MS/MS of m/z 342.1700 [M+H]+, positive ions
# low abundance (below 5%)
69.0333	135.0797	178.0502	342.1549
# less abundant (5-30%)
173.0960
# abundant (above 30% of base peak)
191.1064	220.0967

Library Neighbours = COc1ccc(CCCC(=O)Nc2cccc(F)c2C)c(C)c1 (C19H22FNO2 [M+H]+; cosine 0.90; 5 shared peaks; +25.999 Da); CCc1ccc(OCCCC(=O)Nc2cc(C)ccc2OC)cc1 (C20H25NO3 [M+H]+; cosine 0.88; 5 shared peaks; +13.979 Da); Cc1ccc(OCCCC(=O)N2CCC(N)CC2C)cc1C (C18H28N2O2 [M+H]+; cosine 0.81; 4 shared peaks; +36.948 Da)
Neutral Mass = 341.1627
Candidate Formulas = C20H23NO4 (0.0 ppm), C15H23F4NO3 (+3.9 ppm), C14H32NO2PS2 (+4.4 ppm); 20 CHNOPSFCl formulas within 5 ppm
Formula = C20H23NO4
Fragments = 220.0967 C12H14NO3+; 191.1064 C12H15O2+; 173.0960 C12H13O+
Smiles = COC(=O)c1cccc(NC(=O)CCCOc2ccc(C)cc2C)c1
Instrument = Orbitrap ID-X
Collision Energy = NCE 20
